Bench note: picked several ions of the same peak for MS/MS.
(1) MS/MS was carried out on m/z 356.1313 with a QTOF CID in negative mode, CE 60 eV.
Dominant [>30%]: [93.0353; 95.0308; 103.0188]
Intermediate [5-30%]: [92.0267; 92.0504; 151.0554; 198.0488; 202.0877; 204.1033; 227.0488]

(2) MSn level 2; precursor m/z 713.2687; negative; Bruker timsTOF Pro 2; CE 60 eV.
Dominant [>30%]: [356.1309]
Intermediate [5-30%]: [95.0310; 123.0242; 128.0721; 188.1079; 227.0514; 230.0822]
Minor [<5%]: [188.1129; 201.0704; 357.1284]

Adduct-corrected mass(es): 357.1386 from 356.1313 as [M-H]-; 357.1380 from 713.2687 as [2M-H]-.
FORMULA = C20H20FNO4
FRAGMENTS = from the [2M-H]- precursor, 356.1309 C20H19FNO4-, 230.0822 C13H12NO3-, 227.0514 C14H8FO2-, 188.1079 C12H14NO-, 128.0721 C6H10NO2-
SMILES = OC(=O)C1CCN(C(=O)c2ccccc2OCc2ccc(F)cc2)CC1
